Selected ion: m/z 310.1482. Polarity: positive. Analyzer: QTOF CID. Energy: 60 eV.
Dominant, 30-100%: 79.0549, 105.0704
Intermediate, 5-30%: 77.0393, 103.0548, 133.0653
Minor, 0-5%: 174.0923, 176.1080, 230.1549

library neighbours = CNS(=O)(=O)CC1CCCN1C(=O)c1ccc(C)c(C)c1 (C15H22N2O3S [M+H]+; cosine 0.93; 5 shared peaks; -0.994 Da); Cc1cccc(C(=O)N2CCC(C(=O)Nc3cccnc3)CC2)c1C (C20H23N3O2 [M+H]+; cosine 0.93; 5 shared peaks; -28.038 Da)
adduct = [M+H]+
formula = C16H23NO3S
fragments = 133.0653 C9H9O+; 105.0704 C8H9+; 103.0548 C8H7+; 79.0549 C6H7+; 77.0393 C6H5+
smiles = Cc1cccc(C(=O)N2CCCC(CS(C)(=O)=O)C2)c1C
